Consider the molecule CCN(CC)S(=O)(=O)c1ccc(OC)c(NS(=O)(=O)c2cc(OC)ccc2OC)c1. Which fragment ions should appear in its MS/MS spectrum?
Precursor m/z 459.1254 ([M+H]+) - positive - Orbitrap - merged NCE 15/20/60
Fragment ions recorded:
72.080: 93.4 [C4H10N+]
92.049: 10.1 [C6H6N+]
93.057: 9.8 [C6H7N+]
94.065: 51.1 [C6H8N+]
95.049: 38.1 [C6H7O+]
108.044: 14.0
120.044: 40.0 [C7H6NO+]
121.052: 87.3 [C7H7NO+]
122.060: 28.7 [C7H8NO+]
136.075: 100.0
137.059: 17.2 [C8H9O2+]
139.063: 12.7
140.070: 13.5
155.016: 11.6 [C7H7O2S+]
186.022: 48.7 [C7H8NO3S+]
219.032: 10.6
257.095: 10.7 [C11H17N2O3S+]
258.103: 56.2 [C11H18N2O3S+]
272.095: 19.8
459.125: 32.3 [C19H27N2O7S2+]
